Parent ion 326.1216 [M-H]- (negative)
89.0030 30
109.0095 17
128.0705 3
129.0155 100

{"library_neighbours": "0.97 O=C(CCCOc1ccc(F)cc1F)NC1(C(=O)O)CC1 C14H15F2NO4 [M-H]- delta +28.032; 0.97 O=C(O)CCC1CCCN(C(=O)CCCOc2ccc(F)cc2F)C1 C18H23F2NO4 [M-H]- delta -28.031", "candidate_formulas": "C9H19F2N7O2S (-0.1 ppm), C13H20F3NO5 (-1.5 ppm), C16H19F2NO4 (+2.0 ppm), C14H19ClFN5O (+8.1 ppm), C10H18N9O2P (-9.9 ppm); 46 CHNOPSFCl formulas within 10 ppm", "formula": "C16H19F2NO4", "fragments": "129.0155 C6H3F2O-; 109.0095 C6H2FO-; 89.0030 C6HO-", "smiles": "O=C(O)C1CCN(C(=O)CCCOc2ccc(F)cc2F)CC1", "instrument": "Bruker timsTOF Pro 2", "collision_energy": "60 eV", "ccs": "190.2"}
